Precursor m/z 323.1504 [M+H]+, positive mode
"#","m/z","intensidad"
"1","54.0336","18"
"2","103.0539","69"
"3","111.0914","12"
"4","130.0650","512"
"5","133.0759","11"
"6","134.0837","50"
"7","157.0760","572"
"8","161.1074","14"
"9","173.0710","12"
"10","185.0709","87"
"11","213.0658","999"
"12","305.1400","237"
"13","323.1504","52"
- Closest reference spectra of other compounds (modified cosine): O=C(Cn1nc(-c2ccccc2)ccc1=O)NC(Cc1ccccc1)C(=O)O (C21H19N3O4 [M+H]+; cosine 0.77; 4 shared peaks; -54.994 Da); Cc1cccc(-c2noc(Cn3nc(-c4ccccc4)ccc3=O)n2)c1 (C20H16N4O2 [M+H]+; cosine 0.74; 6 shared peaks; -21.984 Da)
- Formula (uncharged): C18H18N4O2
- Note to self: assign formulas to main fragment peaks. 305.1400 C18H17N4O+, 213.0658 C12H9N2O2+, 185.0709 C11H9N2O+, 157.0760 C10H9N2+, 134.0837 C8H10N2+
- Losses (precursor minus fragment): H2O (water) to 305.1400
- Notes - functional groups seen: amide; benzene ring
- 2D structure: O=C(Cn1cc(-c2ccccc2)ncc1=O)NCCn1cccc1
- Which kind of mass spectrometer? Orbitrap ID-X
- Which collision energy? merged NCE 15/20/60
